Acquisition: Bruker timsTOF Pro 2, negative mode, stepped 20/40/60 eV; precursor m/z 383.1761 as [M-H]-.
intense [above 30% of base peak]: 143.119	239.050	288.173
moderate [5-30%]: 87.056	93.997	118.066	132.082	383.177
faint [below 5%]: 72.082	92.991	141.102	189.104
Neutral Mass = 384.1831
Precursor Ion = C17H27N4O4S-
Fragments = 288.173 C16H22N3O2-; 239.050 C10H11N2O3S-; 143.119 C7H15N2O-; 132.082 C9H10N-; 118.066 C8H8N-; 93.997 CH4NO2S-; 87.056 C3H7N2O-; 72.082 C4H10N-
Formula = C17H28N4O4S
Groups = amide, sulfonamide, urea, benzene ring
Name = N-tert-butyl-2-{methyl[({4-[(methylsulfamoyl)methyl]phenyl}methyl)carbamoyl]amino}acetamide
Smiles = CNS(=O)(=O)Cc1ccc(CNC(=O)N(C)CC(=O)NC(C)(C)C)cc1
